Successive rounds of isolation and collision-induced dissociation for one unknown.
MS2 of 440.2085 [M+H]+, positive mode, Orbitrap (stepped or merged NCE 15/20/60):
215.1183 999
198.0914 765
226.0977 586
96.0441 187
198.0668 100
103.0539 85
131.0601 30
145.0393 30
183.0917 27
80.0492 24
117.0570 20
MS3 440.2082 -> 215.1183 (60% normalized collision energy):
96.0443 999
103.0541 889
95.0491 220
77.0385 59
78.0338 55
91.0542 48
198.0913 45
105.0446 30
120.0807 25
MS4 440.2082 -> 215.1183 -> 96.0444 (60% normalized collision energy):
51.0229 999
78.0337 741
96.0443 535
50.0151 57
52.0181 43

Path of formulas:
C26H26N5O2+ -(C13H11N3O)-> C13H15N2O+ -(C8H9N)-> C5H6NO+
What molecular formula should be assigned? C26H25N5O2. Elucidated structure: O=C(Nc1cc(C2CC2)nn1-c1ccccc1)NC(Cn1ccccc1=O)c1ccccc1.
